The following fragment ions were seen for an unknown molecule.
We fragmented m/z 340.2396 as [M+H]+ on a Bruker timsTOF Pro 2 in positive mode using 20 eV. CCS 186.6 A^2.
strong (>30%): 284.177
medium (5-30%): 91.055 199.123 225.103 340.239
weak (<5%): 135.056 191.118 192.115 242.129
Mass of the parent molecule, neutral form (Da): 339.2311
Which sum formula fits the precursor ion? C21H30N3O+
Which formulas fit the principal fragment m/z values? 284.177 C17H22N3O+, 242.129 C14H16N3O+, 225.103 C14H13N2O+, 191.118 C11H15N2O+, 91.055 C7H7+
Peak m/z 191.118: C11H15N2O+
Characteristic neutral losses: C4H8 (butene) to 284.177
Diagnostic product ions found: 91.055 = benzyl/tropylium
From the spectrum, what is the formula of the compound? C21H29N3O
Degree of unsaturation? 9
Please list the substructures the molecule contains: amide; benzene ring; pyrazole
Write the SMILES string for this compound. CC(C)N(Cc1ccccc1)C(=O)c1cc(C2CC2)n(C(C)(C)C)n1
